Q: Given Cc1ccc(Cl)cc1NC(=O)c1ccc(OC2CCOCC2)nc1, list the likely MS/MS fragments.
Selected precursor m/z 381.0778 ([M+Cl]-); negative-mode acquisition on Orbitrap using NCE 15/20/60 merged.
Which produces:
345.1010:100 261.0435:23 259.0277:9 245.0121:8 218.0374:6 166.0061:3 94.0293:17 41.9980:4
